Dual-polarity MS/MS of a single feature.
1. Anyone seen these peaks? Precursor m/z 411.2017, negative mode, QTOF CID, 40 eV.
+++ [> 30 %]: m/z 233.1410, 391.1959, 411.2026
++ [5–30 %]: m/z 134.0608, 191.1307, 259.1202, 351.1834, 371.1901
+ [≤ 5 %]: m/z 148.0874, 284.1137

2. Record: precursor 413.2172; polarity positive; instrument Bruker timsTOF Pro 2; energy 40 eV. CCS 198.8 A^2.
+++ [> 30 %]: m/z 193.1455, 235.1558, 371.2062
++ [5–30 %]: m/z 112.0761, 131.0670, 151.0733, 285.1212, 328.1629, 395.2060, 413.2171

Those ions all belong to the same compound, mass 412.2090 from 411.2017 as [M-H]-; 412.2099 from 413.2172 as [M+H]+.
Question: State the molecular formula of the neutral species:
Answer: C20H27F3N4O2
Question: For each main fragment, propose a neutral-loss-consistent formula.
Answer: from the [M+H]+ precursor, 395.2060 C20H26F3N4O+, 371.2062 C18H26F3N4O+, 328.1629 C16H21F3N3O+, 285.1212 C14H16F3N2O+, 235.1558 C12H19N4O+
Question: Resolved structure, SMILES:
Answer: C1CN(C(C)=O)CCN1Cc1cccc(NC(=O)C2CCCC(C(F)(F)F)C2)n1
